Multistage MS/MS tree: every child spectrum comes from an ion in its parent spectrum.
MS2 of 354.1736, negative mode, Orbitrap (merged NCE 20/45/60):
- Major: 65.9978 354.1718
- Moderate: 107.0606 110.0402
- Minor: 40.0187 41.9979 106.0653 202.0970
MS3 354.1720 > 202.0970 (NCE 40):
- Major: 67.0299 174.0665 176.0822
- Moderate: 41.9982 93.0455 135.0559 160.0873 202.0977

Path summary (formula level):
C19H21FN5O- -(C8H9FN2)-> C11H12N3O-
Adduct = [M-H]-
Formula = C19H22FN5O
Name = 7-[4-(2-fluorophenyl)-1-piperazinyl]-9-oxo-6,8-diazaspiro[4.5]dec-7-ene-10-carbonitrile
Smiles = N#CC1C(=O)NC(N2CCN(c3ccccc3F)CC2)=NC12CCCC2
